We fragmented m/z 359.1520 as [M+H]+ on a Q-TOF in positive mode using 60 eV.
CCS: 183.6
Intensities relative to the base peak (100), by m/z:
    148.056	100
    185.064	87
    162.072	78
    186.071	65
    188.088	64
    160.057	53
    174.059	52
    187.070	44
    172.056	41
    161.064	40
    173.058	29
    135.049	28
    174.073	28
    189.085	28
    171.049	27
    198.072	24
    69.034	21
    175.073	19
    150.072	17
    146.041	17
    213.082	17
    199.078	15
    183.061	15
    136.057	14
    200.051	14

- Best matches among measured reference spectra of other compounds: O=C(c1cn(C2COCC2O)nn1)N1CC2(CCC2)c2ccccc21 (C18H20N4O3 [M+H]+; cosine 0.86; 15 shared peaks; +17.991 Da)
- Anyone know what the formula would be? C18H19FN4O3
- Structure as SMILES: O=C(c1cn(C2COCC2O)nn1)N1CC2(CCC2)c2c(F)cccc21
